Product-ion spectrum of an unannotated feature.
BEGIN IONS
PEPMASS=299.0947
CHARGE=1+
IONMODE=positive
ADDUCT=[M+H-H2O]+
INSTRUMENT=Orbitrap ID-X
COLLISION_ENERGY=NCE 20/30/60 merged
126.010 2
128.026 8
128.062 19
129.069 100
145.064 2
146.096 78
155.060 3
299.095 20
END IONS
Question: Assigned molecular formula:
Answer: C17H17ClN2O2
Question: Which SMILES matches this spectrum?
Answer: O=C(NCC1(O)CCc2ccccc21)Nc1ccccc1Cl
